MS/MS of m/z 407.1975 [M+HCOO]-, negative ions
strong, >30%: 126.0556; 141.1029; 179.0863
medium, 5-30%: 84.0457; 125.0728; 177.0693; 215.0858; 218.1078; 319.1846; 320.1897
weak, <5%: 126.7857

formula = C23H26N2O2
fragments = 179.0863 C14H11-; 141.1029 C7H13N2O-; 126.0556 C6H8NO2-
groups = amide, benzene ring
smiles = CC(=O)NCCCC(=O)NCC1CC2c3ccccc3C1c1ccccc12
instrument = Bruker timsTOF Pro 2
collision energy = 60 eV
ccs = 201.9
